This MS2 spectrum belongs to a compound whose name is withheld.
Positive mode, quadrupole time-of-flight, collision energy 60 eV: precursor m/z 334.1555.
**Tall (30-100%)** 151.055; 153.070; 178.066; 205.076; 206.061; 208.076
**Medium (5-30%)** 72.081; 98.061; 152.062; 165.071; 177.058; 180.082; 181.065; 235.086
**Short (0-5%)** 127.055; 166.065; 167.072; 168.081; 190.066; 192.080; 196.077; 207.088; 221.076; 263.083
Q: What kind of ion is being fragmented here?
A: [M+H]+
Q: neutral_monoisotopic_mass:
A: 333.1477
Q: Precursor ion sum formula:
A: C20H20N3O2+
Q: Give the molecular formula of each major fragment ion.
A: 263.083 C16H11N2O2+; 235.086 C15H11N2O+; 206.061 C14H8NO+; 205.076 C14H9N2+; 98.061 C5H8NO+; 72.081 C4H10N+
Q: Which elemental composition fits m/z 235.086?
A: C15H11N2O+
Q: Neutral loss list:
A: C4H9N (pyrrolidine) to 263.083
Q: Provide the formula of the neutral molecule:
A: C20H19N3O2
Q: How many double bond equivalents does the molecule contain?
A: 13
Q: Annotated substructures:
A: amide; benzene ring; pyrrolidine; pyrimidine
Q: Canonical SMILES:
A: O=C(Cc1nc2ccc(-c3ccccc3)cc2c(=O)[nH]1)N1CCCC1
Q: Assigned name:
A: 2-[2-oxo-2-(pyrrolidin-1-yl)ethyl]-6-phenyl-3,4-dihydroquinazolin-4-one
